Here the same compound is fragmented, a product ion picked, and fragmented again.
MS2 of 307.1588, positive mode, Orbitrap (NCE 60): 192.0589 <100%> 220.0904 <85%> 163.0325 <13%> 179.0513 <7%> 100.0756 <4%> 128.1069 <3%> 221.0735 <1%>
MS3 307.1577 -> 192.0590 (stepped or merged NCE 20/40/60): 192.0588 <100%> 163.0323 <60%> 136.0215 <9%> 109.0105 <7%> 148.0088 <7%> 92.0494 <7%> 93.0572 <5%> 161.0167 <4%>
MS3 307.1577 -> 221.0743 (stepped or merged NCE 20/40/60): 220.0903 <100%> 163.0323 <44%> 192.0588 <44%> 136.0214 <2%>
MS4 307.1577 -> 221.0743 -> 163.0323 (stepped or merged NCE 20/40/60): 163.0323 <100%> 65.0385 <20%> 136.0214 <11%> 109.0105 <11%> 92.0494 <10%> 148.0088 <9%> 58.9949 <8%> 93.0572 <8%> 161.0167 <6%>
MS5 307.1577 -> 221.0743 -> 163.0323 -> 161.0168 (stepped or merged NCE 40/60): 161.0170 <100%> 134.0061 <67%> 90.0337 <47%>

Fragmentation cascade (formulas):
C15H23N4OS+ -(C6H13NO)-> C9H10N3S+
Q: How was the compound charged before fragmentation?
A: [M+H]+
Q: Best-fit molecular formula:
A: C15H22N4OS
Q: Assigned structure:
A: Cc1sc2ncnc(NCCCN3CCOCC3)c2c1C
